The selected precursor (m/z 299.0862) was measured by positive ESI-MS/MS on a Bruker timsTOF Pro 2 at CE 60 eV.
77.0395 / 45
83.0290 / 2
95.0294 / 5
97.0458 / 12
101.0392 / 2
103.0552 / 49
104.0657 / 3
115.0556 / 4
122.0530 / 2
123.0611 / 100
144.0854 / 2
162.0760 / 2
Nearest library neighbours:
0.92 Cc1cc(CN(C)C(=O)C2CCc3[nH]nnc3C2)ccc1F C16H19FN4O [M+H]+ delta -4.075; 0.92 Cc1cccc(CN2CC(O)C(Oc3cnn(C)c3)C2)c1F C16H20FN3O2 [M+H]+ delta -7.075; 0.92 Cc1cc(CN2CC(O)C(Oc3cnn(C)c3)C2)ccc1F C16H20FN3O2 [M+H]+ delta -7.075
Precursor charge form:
[M+H]+
Determine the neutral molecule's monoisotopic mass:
298.0787
Elemental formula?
C13H15FN2O3S
What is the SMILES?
Cc1noc(NS(=O)(=O)Cc2ccc(C)cc2F)c1C
